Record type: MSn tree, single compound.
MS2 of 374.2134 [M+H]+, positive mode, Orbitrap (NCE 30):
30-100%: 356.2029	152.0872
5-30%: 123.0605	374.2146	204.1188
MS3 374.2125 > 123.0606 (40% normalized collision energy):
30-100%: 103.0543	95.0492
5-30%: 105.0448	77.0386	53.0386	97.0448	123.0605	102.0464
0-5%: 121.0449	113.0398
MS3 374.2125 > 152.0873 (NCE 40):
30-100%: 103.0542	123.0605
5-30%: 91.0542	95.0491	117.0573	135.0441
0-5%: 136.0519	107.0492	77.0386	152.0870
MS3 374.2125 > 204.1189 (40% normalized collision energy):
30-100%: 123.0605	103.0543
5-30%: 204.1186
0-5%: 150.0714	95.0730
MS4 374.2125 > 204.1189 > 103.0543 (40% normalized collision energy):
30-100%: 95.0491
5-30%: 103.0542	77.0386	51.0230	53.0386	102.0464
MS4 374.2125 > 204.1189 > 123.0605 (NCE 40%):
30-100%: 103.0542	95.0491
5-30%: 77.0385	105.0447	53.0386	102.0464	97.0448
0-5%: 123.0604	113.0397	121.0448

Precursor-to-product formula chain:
C22H29FNO3+ -(C14H21NO3)-> C8H8F+
C22H29FNO3+ -(C13H18O3)-> C9H11FN+
C22H29FNO3+ -(C9H14O3)-> C13H15FN+ -(C5H8FN)-> C8H7+
C22H29FNO3+ -(C9H14O3)-> C13H15FN+ -(C5H7N)-> C8H8F+
formula: C22H28FNO3
smiles: COc1cccc(C(O)C2CCN(CCc3ccc(F)cc3)CC2)c1OC
name: Volinanserin
